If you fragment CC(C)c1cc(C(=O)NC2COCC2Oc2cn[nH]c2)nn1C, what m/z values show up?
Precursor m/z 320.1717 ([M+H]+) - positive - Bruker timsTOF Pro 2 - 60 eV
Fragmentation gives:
151.0872 (100, C8H11N2O+), 136.0638 (31), 108.0686 (26, C6H8N2+), 107.0608 (5, C6H7N2+), 81.0458 (4, C4H5N2+), 150.1032 (4, C8H12N3+), 93.0451 (3, C5H5N2+)
